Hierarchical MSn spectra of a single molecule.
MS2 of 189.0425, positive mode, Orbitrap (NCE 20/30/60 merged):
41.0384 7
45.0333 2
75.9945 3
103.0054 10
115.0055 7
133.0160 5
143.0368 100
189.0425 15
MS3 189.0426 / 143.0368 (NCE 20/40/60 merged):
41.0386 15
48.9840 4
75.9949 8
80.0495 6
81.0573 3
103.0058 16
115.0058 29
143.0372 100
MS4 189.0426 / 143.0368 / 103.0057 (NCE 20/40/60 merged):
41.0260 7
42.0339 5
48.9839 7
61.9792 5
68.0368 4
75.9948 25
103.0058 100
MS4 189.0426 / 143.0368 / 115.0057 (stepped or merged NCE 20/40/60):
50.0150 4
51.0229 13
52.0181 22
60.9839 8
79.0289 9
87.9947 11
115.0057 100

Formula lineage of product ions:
C7H10ClN2O2+, minus CH2O2 gives C6H8ClN2+, minus C3H4 gives C3H4ClN2+
C7H10ClN2O2+, minus CH2O2 gives C6H8ClN2+, minus C2H4 gives C4H4ClN2+
Adduct: [M+H]+
Formula: C7H9ClN2O2
Smiles: CCC(C(=O)O)n1cc(Cl)cn1
Name: 2-(4-chloro-1H-pyrazol-1-yl)butanoic acid
